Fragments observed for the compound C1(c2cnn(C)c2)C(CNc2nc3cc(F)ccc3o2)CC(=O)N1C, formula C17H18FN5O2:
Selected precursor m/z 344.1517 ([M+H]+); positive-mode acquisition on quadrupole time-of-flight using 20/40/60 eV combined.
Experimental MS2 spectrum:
[94.0656 8]
[95.0297 4]
[95.0614 14]
[106.0656 5]
[110.0608 19]
[111.0247 4]
[118.0587 6]
[119.0615 4]
[121.0768 41]
[123.0922 4]
[133.0767 21]
[135.0927 16]
[138.0359 4]
[149.0719 25]
[161.0719 28]
[165.0470 71]
[180.1142 71]
[192.1139 100]
[313.1100 17]
[344.1531 30]
